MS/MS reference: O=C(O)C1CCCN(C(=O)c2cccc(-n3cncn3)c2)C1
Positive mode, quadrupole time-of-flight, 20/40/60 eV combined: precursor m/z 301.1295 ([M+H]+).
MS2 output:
84.081 25
90.034 257
112.077 21
117.046 237
144.057 356
172.052 999
190.062 21
255.125 149
283.120 216
301.130 812
